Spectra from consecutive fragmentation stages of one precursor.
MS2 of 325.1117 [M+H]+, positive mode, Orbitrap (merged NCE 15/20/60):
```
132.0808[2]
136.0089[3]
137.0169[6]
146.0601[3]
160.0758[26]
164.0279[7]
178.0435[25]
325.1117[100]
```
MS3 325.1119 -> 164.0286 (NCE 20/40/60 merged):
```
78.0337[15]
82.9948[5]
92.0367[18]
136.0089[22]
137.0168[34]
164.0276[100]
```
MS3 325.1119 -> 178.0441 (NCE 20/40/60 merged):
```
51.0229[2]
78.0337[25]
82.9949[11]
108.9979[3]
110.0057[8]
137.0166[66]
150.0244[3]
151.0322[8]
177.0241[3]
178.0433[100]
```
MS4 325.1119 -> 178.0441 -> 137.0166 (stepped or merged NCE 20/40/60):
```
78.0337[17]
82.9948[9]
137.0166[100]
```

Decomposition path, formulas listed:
C17H17N4OS+ -(C10H11NO)-> C7H6N3S+
C17H17N4OS+ -(C9H9NO)-> C8H8N3S+ -(C2H3N)-> C6H5N2S+
Formula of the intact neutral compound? C17H16N4OS. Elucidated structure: N1(c2nc3cnccc3s2)CC2CC(C1)c1cccc(=O)n1C2.
